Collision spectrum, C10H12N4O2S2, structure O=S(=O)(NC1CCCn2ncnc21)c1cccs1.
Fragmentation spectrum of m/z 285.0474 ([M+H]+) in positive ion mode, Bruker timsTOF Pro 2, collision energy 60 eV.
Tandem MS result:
68.0495 38 C4H6N+
69.0450 4
70.0396 4 C2H4N3+
78.0337 14
82.9949 13 C4H3S+
95.0605 12 C5H7N2+
96.0560 4 C4H6N3+
98.9902 22
107.0475 5
120.0562 9 C6H6N3+
122.0717 100 C6H8N3+
146.9572 6 C4H3O2S2+
